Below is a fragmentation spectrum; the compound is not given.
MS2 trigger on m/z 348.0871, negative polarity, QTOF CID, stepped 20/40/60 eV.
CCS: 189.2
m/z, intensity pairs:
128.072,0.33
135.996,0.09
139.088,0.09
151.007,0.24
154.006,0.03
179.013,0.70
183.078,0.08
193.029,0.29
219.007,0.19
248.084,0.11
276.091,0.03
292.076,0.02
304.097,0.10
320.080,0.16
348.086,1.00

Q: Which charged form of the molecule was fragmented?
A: [M-H]-
Q: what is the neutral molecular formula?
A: C15H16ClN5O3
Q: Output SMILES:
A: O=C(O)C1CCCN(C(=O)Cn2nnc(-c3ccc(Cl)cc3)n2)C1
Q: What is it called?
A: 1-{2-[5-(4-chlorophenyl)-2H-1,2,3,4-tetrazol-2-yl]acetyl}piperidine-3-carboxylic acid
